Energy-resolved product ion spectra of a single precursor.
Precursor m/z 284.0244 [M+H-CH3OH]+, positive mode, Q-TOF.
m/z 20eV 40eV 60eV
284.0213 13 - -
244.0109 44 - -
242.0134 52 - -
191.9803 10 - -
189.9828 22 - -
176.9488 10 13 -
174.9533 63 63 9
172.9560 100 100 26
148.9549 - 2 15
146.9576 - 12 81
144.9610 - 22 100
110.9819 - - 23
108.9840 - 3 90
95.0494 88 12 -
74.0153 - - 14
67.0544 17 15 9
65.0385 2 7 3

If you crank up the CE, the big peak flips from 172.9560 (C7H3Cl2O+) to 144.9610 (C6H3Cl2+).
Identify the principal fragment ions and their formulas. 242.0134 C11H10Cl2NO+, 189.9828 C7H6Cl2NO+, 172.9560 C7H3Cl2O+, 144.9610 C6H3Cl2+, 108.9840 C6H2Cl+, 95.0494 C6H7O+, 74.0153 C6H2+, 67.0544 C5H7+. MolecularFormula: C14H15Cl2NO3. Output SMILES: C(CC(=O)OC)(NC(=O)c1cccc(Cl)c1Cl)C1CC1. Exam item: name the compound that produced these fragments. methyl 3-cyclopropyl-3-[(2,3-dichlorophenyl)formamido]propanoate.
